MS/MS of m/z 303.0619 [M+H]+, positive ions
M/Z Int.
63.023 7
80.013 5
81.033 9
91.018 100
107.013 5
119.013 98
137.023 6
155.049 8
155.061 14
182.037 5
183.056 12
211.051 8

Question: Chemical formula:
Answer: C14H10N2O6
Question: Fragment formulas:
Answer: 183.056 C11H7N2O+; 119.013 C7H3O2+; 91.018 C6H3O+
Question: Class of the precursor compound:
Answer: Azobenzenes
Question: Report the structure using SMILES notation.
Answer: O=C(O)c1cc(N=Nc2ccc(O)c(C(=O)O)c2)ccc1O
Question: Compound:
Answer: Olsalazine
Question: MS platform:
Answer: Orbitrap ID-X
Question: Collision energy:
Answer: NCE 60
